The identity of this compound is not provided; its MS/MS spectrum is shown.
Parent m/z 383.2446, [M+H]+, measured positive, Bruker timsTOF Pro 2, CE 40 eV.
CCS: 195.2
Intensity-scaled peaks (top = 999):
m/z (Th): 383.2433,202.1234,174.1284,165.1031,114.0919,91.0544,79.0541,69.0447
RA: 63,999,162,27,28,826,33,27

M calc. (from [M+H]+): 383.2446 - 1.0073 = 382.2373 Da
42 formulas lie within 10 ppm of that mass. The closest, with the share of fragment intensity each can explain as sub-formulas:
C15H30N10S -0.6 ppm, 100%
C22H30N4O2 +1.2 ppm, 100%
C18H26N10 +8.2 ppm, 100%
Candidates C22H30N4O2 and C18H26N10 share identical fragment coverage; final call C22H30N4O2 (+1.2 ppm, RDBE 10).
Working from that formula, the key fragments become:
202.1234 C13H16NO+, loss of C9H15N3O
174.1284 C12H16N+, loss of C10H15N3O2
91.0544 C7H7+, loss of C15H24N4O2; benzyl/tropylium
79.0541 C6H7+, loss of C16H24N4O2
Substructures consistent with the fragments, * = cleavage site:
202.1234 *C(=O)C1CCN(Cc2ccccc2)CC1
174.1284 *C1CCN(Cc2ccccc2)CC1
91.0544 *Cc1ccccc1
79.0541 *c1ccccc1
The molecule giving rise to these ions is N1(Cc2ccccc2)CCC(C(=O)NC2CC(Cn3cccn3)CC2O)CC1 (C22H30N4O2).
